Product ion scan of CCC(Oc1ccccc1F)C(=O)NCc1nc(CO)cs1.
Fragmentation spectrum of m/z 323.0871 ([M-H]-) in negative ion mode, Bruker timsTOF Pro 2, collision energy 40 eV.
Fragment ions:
mz,intensity
91.0183,76
111.0247,999
111.0280,204
132.0440,24
176.0713,62
